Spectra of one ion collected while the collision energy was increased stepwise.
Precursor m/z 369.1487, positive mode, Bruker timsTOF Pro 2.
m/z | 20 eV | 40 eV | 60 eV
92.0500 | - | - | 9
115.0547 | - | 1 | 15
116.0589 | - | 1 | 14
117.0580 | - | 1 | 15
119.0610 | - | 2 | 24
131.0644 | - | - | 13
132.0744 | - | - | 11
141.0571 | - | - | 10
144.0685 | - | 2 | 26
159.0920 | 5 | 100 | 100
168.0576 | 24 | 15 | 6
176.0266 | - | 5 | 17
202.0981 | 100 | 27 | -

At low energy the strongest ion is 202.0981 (C11H12N3O+), but at high energy 159.0920 (C10H11N2+) outgrows it.
Q: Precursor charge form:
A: [M+H]+
Q: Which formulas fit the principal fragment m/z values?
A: 202.0981 C11H12N3O+; 176.0266 C10H7ClN+; 168.0576 C9H11ClN+; 159.0920 C10H11N2+; 144.0685 C9H8N2+; 119.0610 C7H7N2+; 117.0580 C8H7N+; 115.0547 C9H7+
Q: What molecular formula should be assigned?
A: C20H21ClN4O
Q: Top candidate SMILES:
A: Cn1nc(CCNC(=O)N2CCc3cc(Cl)ccc3C2)c2ccccc21
